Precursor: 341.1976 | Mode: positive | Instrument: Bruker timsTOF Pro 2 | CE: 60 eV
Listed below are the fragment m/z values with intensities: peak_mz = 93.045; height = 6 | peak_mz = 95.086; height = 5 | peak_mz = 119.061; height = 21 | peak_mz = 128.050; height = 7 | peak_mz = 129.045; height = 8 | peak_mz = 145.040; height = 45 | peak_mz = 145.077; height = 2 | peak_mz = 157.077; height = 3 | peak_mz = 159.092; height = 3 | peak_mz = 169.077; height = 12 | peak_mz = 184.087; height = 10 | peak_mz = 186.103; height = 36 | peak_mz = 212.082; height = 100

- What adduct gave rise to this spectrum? [M+H]+
- Identify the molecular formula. C19H24N4O2
- Connectivity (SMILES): Cc1ccnc(-c2ccc(NC(=O)NCCC3CCCCO3)cc2)n1
- Known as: 3-[4-(4-methylpyrimidin-2-yl)phenyl]-1-[2-(oxan-2-yl)ethyl]urea
